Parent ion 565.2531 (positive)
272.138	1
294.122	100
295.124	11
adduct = [2M+Na]+
formula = C15H17N3O2
fragments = 294.122 C15H17N3NaO2+
instrument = Bruker timsTOF Pro 2
collision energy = 20 eV
ccs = 233.5
